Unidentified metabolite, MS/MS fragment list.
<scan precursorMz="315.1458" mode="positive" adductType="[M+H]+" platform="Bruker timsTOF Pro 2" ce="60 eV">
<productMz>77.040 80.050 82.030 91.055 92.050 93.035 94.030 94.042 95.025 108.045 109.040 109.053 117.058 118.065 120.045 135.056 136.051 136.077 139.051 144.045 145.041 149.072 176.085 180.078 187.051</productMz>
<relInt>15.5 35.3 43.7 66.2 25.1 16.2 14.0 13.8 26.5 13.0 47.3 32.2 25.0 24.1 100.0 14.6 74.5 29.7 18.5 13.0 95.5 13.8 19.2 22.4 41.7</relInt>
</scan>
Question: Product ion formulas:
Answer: 145.041 C8H5N2O+; 136.051 C6H6N3O+; 120.045 C7H6NO+
Question: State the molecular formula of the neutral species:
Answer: C16H18N4O3
Question: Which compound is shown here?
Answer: 2-[4-(6-methoxypyrimidine-4-carbonyl)piperazin-1-yl]phenol
Question: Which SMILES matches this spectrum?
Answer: COc1cc(C(=O)N2CCN(c3ccccc3O)CC2)ncn1
